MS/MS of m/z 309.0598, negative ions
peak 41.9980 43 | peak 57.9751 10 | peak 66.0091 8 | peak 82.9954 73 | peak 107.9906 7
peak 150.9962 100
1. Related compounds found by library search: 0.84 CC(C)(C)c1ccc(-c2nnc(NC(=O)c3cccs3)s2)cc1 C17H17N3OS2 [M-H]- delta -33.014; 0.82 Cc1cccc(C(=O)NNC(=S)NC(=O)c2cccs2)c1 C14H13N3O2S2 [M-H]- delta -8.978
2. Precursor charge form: [M-H]-
3. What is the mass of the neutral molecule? 310.0671
4. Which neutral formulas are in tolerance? C11H14N6OS2 (+0.1 ppm), C13H17F3OS2 (-0.7 ppm), C12H20Cl2N2OS (-0.8 ppm), C9H18Cl2F2N2O3 (+2.7 ppm), C8H12F2N6O3S (+3.6 ppm); 32 CHNOPSFCl formulas within 5 ppm
5. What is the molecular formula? C11H14N6OS2
6. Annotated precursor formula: C11H13N6OS2-
7. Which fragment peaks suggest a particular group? 41.9980 = cyanate
8. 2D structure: CCCCn1nnc(NC(=S)NC(=O)c2cccs2)n1
9. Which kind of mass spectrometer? Orbitrap ID-X
10. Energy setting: NCE 60
